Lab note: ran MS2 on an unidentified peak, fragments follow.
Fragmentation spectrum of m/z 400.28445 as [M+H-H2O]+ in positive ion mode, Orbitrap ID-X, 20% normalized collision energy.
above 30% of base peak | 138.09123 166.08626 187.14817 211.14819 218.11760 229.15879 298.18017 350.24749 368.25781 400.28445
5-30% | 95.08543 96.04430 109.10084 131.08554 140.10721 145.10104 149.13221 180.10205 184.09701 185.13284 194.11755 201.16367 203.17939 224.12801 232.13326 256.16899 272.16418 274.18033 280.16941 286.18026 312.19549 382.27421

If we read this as [M+H-H2O]+, the neutral should be 400.28445 + 17.0033 = 417.2877 Da.
Note: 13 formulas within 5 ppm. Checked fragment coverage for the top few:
C25H39NO4 -0.4 ppm, 90%
C20H40ClN5O2 +1.6 ppm, 66%
C18H39N7O2S -2.1 ppm, 68%
C19H40N5O3P +2.1 ppm, 65%
C18H36FN7O3 +3.3 ppm, 61%
Looks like C25H39NO4 is the answer: fragments fit, -0.4 ppm, RDBE 7.
Diagnostic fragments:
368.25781 C24H34NO2+, loss of methanol (CH4O)
350.24749 C24H32NO+, loss of CH6O2
298.18017 C19H24NO2+, loss of C6H14O
274.18033 C17H24NO2+, loss of C8H14O
229.15879 C16H21O+, loss of C9H17NO2
218.11760 C13H16NO2+, loss of C12H22O
96.04430 C5H6NO+, loss of C20H32O2
All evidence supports C25H39NO4 with the connectivity COC1CC(=O)C23C(=O)NC(CC(C)C)C2C(C)C(C)=CC3C=C(C)CCCC1O.
Structural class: Organoheterocyclic compounds > Isoindoles and derivatives > Isoindolines
